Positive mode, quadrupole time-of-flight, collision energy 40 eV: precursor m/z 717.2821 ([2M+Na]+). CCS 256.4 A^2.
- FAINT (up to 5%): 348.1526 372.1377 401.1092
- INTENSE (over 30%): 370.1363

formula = C15H20F3N3O3
